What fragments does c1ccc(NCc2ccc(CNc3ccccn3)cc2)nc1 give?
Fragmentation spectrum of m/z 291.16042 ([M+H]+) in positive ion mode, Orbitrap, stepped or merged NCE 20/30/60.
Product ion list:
78.03360:3
79.04136:4
91.05397:5
95.06014:2
96.04410:21
103.05398:3
105.04444:5
107.06019:4
119.07275:27
170.09651:2
182.08398:5
185.10759:3
195.09178:2
196.09957:3
197.10748:100
291.16108:10
